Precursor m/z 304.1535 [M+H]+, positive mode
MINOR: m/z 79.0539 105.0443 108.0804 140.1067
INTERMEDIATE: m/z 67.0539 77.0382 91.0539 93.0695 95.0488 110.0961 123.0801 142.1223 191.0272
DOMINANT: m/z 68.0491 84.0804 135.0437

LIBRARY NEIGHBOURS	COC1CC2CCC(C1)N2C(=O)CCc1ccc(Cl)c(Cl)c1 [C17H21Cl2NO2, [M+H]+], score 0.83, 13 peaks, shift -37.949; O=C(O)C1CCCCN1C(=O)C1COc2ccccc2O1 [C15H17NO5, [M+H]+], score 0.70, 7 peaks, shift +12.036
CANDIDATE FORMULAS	C11H22N5O3P (+0.7 ppm), C12H21F4NO3 (+1.5 ppm), C15H23F2NOS (-2.0 ppm), C17H21NO4 (-2.8 ppm); 11 CHNOPSFCl formulas within 5 ppm
FORMULA	C17H21NO4
PRECURSOR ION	C17H22NO4+
FRAGMENTS	142.1223 C8H16NO+, 135.0437 C8H7O2+, 123.0801 C8H11O+, 93.0695 C7H9+, 91.0539 C7H7+, 84.0804 C5H10N+, 68.0491 C4H6N+, 67.0539 C5H7+
SMILES	COC1CC2CCC(C1)N2C(=O)Cc1ccc2c(c1)OCO2
INSTRUMENT	Orbitrap ID-X
COLLISION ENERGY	60% (normalized)
